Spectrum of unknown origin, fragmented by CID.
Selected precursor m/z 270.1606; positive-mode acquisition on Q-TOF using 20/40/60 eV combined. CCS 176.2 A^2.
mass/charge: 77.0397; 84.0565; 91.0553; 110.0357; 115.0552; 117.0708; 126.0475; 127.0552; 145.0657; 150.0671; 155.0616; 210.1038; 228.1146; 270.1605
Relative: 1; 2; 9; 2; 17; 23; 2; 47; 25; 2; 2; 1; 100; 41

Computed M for [M+H]+: 270.1606 - 1.0073 = 269.1533
Formula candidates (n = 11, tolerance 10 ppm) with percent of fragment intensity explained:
C8H21ClFN7 +0.8 ppm, 53%
C16H19N3O +1.9 ppm, 99%
C13H20FN3O2 -2.3 ppm, 17%
C8H23N5O3S +4.3 ppm, 44%
C9H16FN9 +7.6 ppm, 44%
Looks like C16H19N3O is the answer: fragments fit, +1.9 ppm, RDBE 9.
Fragment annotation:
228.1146 C13H14N3O+, loss of propene (C3H6)
145.0657 C10H9O+, loss of C6H11N3
127.0552 C10H7+, loss of C6H13N3O
117.0708 C9H9+, loss of C7H11N3O
115.0552 C9H7+, loss of C7H13N3O
91.0553 C7H7+, loss of C9H13N3O; benzyl/tropylium
Fragment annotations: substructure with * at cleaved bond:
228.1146 *n1cc(NC(=O)C2CC2c2ccccc2)cn1
145.0657 *C(=O)C1CC1c1ccccc1
117.0708 *C1CC1c1ccccc1
115.0552 *C1CC1c1ccccc1
It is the C16H19N3O compound drawn as CC(C)n1cc(NC(=O)C2CC2c2ccccc2)cn1.
